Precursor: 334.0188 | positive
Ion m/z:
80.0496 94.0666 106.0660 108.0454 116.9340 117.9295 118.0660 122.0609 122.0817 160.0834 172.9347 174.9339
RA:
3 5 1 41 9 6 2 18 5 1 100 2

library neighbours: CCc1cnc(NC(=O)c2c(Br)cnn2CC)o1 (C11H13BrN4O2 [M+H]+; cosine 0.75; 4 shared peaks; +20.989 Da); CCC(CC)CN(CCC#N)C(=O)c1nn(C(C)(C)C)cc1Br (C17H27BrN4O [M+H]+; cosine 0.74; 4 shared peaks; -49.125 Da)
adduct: [M+H]+
neutral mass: 333.0113
formula: C14H12BrN3O2
precursor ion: C14H13BrN3O2+
fragments: 172.9347 C4H2BrN2O+, 122.0609 C7H8NO+, 94.0666 C6H8N+
smiles: c1(OCC#C)ccc(N(C)C(=O)c2[nH]ncc2Br)cc1
instrument: Bruker timsTOF Pro 2
collision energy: 60 eV
ccs: 164.7
